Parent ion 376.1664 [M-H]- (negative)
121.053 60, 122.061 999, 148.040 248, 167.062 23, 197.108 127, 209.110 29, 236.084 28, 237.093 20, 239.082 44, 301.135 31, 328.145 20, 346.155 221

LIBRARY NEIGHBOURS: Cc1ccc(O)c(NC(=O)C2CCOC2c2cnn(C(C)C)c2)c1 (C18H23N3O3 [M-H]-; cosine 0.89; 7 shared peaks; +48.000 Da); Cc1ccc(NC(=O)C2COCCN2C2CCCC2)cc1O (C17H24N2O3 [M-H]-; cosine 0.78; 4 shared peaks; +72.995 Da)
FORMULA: C22H23N3O3
RDBE: 13
SMILES: c1cc(C)cc(O)c1NC(=O)C1CCOC1c1cnn(Cc2ccccc2)c1
INSTRUMENT: Bruker timsTOF Pro 2
COLLISION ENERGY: 40 eV
CCS: 203.8
